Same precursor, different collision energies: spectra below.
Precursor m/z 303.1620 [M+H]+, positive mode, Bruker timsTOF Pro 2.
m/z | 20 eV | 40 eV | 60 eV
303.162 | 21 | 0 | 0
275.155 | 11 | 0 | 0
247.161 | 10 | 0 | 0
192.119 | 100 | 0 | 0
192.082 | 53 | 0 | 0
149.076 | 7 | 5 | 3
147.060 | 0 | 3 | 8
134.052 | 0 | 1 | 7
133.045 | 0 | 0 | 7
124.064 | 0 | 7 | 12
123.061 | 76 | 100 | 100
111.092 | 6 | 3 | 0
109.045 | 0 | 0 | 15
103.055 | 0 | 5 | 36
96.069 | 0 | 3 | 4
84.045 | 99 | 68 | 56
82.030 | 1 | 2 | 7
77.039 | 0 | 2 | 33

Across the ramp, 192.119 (C12H15FN+) is the base peak at the low end and 123.061 (C8H8F+) at the high end.
Q: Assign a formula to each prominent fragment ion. 192.119 C12H15FN+; 192.082 C11H11FNO+; 123.061 C8H8F+; 109.045 C7H6F+; 103.055 C8H7+; 84.045 C4H6NO+. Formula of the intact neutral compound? C16H19FN4O. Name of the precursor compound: 4-(4-fluoro-2-methylphenyl)-1-(1-methyl-1H-1,2,3-triazole-4-carbonyl)piperidine. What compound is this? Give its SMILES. Cc1cc(F)ccc1C1CCN(C(=O)c2cn(C)nn2)CC1.
